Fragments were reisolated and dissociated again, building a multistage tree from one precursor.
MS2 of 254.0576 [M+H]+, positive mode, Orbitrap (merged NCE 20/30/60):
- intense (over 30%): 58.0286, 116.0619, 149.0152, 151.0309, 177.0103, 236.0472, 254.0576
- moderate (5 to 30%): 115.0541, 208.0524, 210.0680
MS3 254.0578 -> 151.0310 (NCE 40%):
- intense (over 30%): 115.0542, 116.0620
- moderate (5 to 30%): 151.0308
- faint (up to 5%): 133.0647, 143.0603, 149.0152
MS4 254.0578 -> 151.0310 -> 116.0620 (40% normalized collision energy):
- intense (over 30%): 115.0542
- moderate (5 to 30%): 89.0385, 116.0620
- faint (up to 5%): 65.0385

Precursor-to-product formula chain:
C12H13ClNO3+ -(C3H5NO3)-> C9H8Cl+ -(Cl)-> C9H8+
Q: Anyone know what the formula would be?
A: C12H12ClNO3
Q: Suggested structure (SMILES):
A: c1ccc(Cl)cc1C1C(C(=O)O)CC(=O)N1C
